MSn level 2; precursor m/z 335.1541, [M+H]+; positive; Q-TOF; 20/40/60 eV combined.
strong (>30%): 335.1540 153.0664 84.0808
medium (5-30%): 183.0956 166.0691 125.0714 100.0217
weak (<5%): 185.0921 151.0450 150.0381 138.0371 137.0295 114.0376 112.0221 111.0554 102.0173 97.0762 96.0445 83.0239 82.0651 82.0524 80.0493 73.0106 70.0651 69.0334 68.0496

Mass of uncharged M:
334.1463
Precursor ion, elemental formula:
C16H23N4O2S+
Anything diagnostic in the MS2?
84.0808 = tetrahydropyridinium (piperidine type)
Neutral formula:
C16H22N4O2S
Compound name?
4-(3-methyl-1,2,4-oxadiazol-5-yl)-1-[2-(4-methyl-1,3-thiazol-2-yl)piperidin-1-yl]butan-1-one
Proposed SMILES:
Cc1csc(C2CCCCN2C(=O)CCCc2nc(C)no2)n1
